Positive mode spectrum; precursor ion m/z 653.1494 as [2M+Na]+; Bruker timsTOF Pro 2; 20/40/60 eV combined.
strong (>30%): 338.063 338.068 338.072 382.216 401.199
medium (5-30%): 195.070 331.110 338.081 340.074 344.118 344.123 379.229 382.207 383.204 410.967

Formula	C14H13N5O2S
Groups	sulfonamide, benzene ring, pyrazole, pyrimidine
Smiles	Cc1ccnc(NS(=O)(=O)c2cnn(-c3ccccc3)c2)n1
